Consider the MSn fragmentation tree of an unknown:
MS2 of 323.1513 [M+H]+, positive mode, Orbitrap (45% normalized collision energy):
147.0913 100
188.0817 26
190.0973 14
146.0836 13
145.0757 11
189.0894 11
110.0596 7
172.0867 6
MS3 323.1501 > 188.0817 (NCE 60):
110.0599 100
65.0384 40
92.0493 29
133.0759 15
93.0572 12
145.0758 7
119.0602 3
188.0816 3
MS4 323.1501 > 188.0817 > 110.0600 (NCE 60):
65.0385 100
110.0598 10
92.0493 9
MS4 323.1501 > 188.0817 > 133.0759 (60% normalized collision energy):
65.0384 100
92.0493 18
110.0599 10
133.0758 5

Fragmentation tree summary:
C18H19N4O2+ -(C8H9NO)-> C10H10N3O+ -(C2HNO)-> C8H9N2+
Which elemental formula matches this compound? C18H18N4O2
Best-matching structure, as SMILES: COc1ccccc1C=NNC(=O)c1c(C)nc2ccc(C)cn12
